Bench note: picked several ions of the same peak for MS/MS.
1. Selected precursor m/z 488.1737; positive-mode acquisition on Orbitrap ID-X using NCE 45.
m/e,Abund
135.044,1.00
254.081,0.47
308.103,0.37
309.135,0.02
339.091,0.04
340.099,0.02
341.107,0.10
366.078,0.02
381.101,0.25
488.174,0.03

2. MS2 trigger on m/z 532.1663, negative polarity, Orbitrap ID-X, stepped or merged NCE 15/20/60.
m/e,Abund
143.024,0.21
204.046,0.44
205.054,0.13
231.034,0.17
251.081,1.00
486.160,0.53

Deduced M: 487.1664 from 488.1737 as [M+H]+; 487.1681 from 532.1663 as [M+HCOO]-.
1. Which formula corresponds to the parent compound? C26H25N5O3S
2. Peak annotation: from the [M+HCOO]- precursor, 486.160 C26H24N5O3S-
3. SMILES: c1(-c2ccc(NC(=O)c3ccccc3OC)cc2)nnc(SCC(=O)Nc2ccc(C)cc2)n1C
